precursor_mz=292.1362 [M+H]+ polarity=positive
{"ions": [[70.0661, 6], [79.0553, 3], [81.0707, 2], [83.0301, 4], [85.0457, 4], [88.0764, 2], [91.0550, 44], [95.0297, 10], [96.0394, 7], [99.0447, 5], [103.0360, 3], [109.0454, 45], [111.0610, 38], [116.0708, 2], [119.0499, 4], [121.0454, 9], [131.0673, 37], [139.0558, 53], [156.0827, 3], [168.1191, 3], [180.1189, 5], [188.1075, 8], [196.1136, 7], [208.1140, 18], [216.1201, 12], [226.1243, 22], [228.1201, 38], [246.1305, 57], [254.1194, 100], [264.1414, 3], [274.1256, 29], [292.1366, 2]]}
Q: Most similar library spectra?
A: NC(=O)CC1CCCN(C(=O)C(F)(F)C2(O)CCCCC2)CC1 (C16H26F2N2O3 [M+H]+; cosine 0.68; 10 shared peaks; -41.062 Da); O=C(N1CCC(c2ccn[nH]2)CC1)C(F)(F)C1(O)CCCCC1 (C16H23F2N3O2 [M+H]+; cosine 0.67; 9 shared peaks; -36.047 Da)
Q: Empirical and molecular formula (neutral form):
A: C13H19F2NO4
Q: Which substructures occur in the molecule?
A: lactone; amide; alcohol
Q: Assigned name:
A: 2,2-difluoro-2-(1-hydroxycyclohexyl)-N-(3-methyl-2-oxooxolan-3-yl)acetamide
Q: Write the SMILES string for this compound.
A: CC1(NC(=O)C(F)(F)C2(O)CCCCC2)CCOC1=O
Q: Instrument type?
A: Bruker timsTOF Pro 2
Q: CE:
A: stepped 20/40/60 eV
Q: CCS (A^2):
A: 161.9
